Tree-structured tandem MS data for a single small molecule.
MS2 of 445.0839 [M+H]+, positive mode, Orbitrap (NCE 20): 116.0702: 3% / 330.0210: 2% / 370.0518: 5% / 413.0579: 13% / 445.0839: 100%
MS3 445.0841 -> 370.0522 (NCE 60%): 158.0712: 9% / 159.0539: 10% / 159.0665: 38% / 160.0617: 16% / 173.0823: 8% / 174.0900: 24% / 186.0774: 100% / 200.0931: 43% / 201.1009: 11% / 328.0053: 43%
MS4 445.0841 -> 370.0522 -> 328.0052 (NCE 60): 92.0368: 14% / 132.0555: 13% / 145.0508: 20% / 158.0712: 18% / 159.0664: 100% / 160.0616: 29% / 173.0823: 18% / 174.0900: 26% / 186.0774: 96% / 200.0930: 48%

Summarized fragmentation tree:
C15H22IN6O2+ -(C2H5NO2)-> C13H17IN5+ -(C3H6)-> C10H11IN5+
{"formula": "C15H21IN6O2", "smiles": "COC(=O)NC(C)CNc1nccc(-c2cn(C(C)C)nc2I)n1"}
